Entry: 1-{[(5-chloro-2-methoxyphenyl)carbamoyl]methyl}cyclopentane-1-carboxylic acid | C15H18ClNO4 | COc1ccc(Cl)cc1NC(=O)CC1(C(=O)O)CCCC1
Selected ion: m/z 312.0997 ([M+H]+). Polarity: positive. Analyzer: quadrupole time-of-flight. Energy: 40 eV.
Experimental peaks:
>30% at m/z 81.070 [C6H9+] 143.014 [C9H3O2+] 158.037 [C7H9ClNO+].
5-30% at m/z 67.053 [C5H7+] 79.054 [C6H7+] 168.994.
